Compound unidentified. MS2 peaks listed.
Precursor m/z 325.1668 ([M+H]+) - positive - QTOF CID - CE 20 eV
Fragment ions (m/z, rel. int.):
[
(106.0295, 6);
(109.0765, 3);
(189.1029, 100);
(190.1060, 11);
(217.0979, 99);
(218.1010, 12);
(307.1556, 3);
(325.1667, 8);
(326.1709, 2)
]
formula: C18H20N4O2
smiles: Cc1cccnc1NC(=O)C1CCCCN1C(=O)c1cccnc1
